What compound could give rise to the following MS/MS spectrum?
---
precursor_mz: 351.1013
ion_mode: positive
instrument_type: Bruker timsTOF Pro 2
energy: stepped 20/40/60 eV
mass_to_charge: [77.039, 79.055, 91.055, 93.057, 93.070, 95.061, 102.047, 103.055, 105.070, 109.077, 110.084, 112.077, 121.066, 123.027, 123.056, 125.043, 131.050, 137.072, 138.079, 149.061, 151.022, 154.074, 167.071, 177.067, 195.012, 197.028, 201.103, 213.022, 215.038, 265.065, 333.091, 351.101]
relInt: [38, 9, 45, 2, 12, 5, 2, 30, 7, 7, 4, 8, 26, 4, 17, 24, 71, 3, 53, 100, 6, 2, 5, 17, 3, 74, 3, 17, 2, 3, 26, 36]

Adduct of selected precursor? [M+H]+
Candidate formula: C16H18N2O5S
Q: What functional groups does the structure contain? carboxylic acid, aniline nitrogen, sulfonamide, benzene ring
Proposed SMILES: O=S(=O)(Nc1c(C)noc1C1CC1)c1cc(C(=O)O)c(C)cc1C
